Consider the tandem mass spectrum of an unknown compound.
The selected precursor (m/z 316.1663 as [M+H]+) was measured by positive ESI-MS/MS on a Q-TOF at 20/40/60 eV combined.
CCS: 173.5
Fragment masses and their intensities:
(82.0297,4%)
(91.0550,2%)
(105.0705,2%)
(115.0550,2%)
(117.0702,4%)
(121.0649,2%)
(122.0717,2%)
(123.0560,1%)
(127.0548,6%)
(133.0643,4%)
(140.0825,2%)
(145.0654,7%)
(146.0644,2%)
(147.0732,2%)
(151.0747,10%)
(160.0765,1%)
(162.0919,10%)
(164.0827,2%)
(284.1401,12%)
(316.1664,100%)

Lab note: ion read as [M+H]+, so M = 316.1663 - 1.0073 = 315.1590 Da.
34 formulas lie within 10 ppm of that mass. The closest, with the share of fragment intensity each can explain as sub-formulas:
C10H21N9OS +0.1 ppm, 85%
C8H23FN7O3P +2.0 ppm, 77%
C17H21N3O3 +2.3 ppm, 89%
C11H22N7O2P +5.6 ppm, 86%
C10H18FN9O2 +7.2 ppm, 86%
Candidate C17H21N3O3 preferred (+2.3 ppm, RDBE 9); candidates such as C11H22N7O2P achieve the same coverage only with more heteroatom kinds.
Fragment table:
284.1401 C16H18N3O2+, loss of methanol (CH4O)
162.0919 C10H12NO+, loss of C7H10N2O2
145.0654 C10H9O+, loss of C7H13N3O2
133.0643 C9H9O+, loss of C8H13N3O2
127.0548 C10H7+, loss of C7H15N3O3
117.0702 C9H9+, loss of C8H13N3O3
Pieces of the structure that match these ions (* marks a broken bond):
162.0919 *N1CCc2ccc(O)cc2CC1
145.0654 *CCc1ccc(O)cc1CC*
The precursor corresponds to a C17H21N3O3 species with structure c1(COC)nc(OC)cc(N2CCc3ccc(O)cc3CC2)n1.
